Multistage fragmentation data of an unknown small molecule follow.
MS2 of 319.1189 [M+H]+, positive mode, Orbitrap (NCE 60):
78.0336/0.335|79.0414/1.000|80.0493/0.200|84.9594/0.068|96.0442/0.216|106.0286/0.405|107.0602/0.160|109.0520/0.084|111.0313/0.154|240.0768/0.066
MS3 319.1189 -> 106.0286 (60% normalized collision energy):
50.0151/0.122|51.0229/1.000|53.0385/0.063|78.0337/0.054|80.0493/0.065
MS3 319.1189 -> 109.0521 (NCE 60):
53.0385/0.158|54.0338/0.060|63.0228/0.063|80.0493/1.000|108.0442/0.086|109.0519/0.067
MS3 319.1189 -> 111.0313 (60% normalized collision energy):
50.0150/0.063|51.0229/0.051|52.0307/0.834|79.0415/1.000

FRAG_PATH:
C18H15N4O2+ -(C12H11N3O)-> C6H4NO+
Formula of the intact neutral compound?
C18H14N4O2
Candidate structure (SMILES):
O=C(Nc1ccccc1NC(=O)c1ccncc1)c1ccncc1
